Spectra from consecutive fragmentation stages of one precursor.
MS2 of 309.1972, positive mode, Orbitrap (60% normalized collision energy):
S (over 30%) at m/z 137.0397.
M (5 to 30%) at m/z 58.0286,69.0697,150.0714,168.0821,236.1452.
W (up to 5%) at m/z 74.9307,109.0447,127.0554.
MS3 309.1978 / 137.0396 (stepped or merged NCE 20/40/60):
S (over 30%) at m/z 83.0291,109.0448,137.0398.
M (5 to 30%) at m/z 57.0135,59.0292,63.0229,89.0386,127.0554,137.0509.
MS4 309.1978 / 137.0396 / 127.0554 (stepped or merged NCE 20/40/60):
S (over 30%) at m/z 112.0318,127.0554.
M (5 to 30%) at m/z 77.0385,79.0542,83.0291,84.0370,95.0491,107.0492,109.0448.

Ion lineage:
C17H26FN2O2+, minus C9H20N2O gives C8H6FO+
The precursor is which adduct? [M+H]+. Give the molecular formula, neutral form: C17H25FN2O2. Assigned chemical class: Toluenes. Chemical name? CCR2 antagonist 3. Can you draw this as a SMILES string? Cc1cc(C(=O)N(C)C(CN2CC(O)C2)C(C)C)ccc1F.
